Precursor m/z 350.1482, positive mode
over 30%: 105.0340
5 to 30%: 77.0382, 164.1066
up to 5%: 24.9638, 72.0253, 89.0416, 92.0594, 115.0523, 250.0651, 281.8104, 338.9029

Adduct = [M+Na]+
Formula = C18H21N3O3
Fragments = 164.1066 C10H14NO+, 105.0340 C7H5O+, 77.0382 C6H5+
Groups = amide; benzene ring; piperidine
Smiles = O=C(c1ccccc1)N1CCCCC1c1nnc(C2CCCO2)o1
Instrument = Bruker timsTOF Pro 2
Collision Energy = 60 eV
Ccs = 188.5
